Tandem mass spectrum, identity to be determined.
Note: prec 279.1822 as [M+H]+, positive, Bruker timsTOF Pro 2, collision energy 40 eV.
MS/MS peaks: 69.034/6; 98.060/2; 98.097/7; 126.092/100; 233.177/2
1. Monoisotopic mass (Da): 278.1743
2. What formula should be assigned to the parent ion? C14H23N4O2+
3. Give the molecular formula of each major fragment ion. 126.092 C7H12NO+, 98.097 C6H12N+, 69.034 C4H5O+
4. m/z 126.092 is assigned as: C7H12NO+
5. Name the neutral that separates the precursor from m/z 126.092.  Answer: C7H11N3O
6. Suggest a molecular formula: C14H22N4O2
7. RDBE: 6
8. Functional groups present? amide; lactam; pyrazole
9. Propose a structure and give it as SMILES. O=C1CCCN1C(CC)C(=O)Nc1n[nH]c(CC)c1C
10. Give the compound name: N-(5-ethyl-4-methyl-1H-pyrazol-3-yl)-2-(2-oxopyrrolidin-1-yl)butanamide
